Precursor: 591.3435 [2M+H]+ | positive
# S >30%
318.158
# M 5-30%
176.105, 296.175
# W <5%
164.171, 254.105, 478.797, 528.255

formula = C18H21N3O
smiles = c1(C2CC2)ccc(C)cc1C(=O)NC1CCCc2cn[nH]c21
instrument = Bruker timsTOF Pro 2
collision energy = 40 eV
ccs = 241.5
